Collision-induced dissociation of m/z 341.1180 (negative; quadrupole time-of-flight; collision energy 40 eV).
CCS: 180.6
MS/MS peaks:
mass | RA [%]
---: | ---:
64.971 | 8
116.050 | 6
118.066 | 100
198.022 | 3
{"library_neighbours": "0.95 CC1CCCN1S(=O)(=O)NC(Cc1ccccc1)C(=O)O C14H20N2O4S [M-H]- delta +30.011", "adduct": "[M-H]-", "formula": "C15H22N2O5S", "fragments": "118.066 C8H8N-; 116.050 C8H6N-; 64.971 HO2S-", "groups": "carboxylic acid, methoxy, sulfonamide, benzene ring, piperidine", "name": "(2S)-2-{[(4-methoxypiperidin-1-yl)sulfonyl]amino}-3-phenylpropanoic acid", "smiles": "COC1CCN(S(=O)(=O)NC(Cc2ccccc2)C(=O)O)CC1"}
